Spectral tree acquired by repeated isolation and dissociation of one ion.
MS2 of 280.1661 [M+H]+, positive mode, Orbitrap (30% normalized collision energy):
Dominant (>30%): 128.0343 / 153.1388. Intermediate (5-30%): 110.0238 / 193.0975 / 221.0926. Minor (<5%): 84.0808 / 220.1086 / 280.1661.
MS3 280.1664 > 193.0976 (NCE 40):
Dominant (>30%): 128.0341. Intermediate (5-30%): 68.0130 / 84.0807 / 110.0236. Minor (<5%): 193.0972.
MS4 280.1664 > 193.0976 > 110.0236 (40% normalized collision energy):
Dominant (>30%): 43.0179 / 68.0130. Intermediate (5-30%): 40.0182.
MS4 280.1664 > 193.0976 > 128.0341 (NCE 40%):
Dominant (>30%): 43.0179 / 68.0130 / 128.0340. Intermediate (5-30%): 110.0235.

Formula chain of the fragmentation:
C14H22N3O3+ -(C4H9NO)-> C10H13N2O2+ -(C5H9N)-> C5H4NO2+
FORMULA	C14H21N3O3
SMILES	CCCNC(=O)C1CCCN(C(=O)c2ncoc2C)C1
